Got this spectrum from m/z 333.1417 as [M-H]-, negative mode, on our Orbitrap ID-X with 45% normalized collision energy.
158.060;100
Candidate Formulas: C18H20F2N2O2 (-0.9 ppm), C10H22ClF3N6O (-1.8 ppm), C13H20F6N2O (+3.0 ppm), C13H18N8O3 (-3.6 ppm), C21H22N2S (-4.2 ppm); 25 CHNOPSFCl formulas within 5 ppm
Formula: C18H20F2N2O2
Precursor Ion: C18H19F2N2O2-
Smiles: Cc1c(C(=O)NC2CCC(C(F)F)CC2)[nH]c(=O)c2ccccc12
